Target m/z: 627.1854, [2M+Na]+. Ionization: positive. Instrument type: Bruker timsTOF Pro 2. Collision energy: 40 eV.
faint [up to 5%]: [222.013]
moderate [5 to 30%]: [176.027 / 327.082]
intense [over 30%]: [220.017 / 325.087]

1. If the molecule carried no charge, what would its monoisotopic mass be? 302.0977
2. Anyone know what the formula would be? C17H18O3S
3. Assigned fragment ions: 325.087 C17H18NaO3S+; 220.017 C9H9NaO3S+; 176.027 C8H9NaOS+
4. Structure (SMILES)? Cc1ccccc1CS(=O)Cc1cccc2c1OCCO2
